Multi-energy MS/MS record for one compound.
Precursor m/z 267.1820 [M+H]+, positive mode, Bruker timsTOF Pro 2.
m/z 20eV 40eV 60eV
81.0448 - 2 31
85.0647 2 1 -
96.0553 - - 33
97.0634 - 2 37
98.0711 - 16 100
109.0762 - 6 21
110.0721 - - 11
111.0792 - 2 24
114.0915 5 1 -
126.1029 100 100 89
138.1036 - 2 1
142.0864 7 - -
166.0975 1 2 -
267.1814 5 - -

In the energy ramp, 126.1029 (C6H12N3+) starts as the base peak and 98.0711 (C4H8N3+) ends as it.
Question: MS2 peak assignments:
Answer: 126.1029 C6H12N3+, 110.0721 C5H8N3+, 109.0762 C6H9N2+, 98.0711 C4H8N3+, 97.0634 C6H9O+, 96.0553 C4H6N3+, 81.0448 C4H5N2+
Question: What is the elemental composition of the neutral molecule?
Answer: C13H22N4O2
Question: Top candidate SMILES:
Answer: CCc1[nH]nc(NC(=O)CNC(=O)C(C)(C)C)c1C
